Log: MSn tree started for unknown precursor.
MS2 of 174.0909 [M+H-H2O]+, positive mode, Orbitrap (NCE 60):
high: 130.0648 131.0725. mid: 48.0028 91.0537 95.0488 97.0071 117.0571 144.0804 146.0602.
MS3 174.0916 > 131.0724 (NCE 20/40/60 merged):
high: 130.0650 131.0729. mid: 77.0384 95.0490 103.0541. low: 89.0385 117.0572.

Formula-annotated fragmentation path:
C11H12NO+ -(C2H3O)-> C9H9N+
1. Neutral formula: C11H13NO2
2. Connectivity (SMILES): CN1CC(C(=O)O)Cc2ccccc21
